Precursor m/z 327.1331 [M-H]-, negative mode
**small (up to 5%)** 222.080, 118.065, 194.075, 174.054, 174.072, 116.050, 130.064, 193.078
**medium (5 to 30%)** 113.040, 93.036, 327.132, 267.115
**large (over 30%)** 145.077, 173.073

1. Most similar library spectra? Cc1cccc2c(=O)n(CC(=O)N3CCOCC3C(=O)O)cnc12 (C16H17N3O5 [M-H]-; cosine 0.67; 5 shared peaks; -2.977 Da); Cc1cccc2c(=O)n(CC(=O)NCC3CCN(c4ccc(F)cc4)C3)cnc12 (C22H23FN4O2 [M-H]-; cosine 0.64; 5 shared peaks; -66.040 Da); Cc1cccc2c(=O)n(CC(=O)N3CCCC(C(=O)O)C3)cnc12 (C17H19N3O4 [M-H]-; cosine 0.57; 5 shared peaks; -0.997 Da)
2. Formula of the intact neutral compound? C16H19F3N2O2
3. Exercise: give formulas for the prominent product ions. 267.115 C16H15N2O2-; 145.077 C9H9N2-; 113.040 C6H6FO-
4. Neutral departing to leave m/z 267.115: F3H3
5. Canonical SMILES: NC1c2ccccc2CC1NC(=O)C1(C(F)(F)F)CCOCC1
6. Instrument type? Bruker timsTOF Pro 2
7. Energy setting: 40 eV
8. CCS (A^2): 169.5
